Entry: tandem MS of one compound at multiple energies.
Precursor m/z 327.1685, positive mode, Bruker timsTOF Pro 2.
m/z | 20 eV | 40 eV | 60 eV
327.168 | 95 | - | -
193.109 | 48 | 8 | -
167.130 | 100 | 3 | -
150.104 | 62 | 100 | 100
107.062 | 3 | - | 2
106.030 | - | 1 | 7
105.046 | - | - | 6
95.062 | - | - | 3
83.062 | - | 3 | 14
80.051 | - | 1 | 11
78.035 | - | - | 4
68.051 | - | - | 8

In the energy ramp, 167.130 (C8H15N4+) starts as the base peak and 150.104 (C8H12N3+) ends as it.
Question: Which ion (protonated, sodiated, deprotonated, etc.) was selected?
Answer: [M+H]+
Question: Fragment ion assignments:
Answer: 193.109 C9H13N4O+, 167.130 C8H15N4+, 150.104 C8H12N3+, 83.062 C4H7N2+, 80.051 C5H6N+
Question: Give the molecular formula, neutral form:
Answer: C15H18N8O
Question: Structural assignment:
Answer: CCc1nc2n(n1)CCCC2NC(=O)Nc1ccc2[nH]nnc2c1
